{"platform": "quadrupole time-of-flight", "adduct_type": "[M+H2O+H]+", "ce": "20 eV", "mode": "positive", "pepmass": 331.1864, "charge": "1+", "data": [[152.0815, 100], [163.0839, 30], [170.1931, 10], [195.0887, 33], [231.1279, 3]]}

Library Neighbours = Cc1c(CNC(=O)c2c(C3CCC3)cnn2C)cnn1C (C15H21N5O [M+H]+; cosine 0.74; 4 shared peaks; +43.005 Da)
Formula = C16H20N6O
Smiles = CCC(NC(=O)Nc1nn(C(C)C)cc1C#N)c1ccncc1
Name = 3-[4-cyano-1-(propan-2-yl)-1H-pyrazol-3-yl]-1-[1-(pyridin-4-yl)propyl]urea
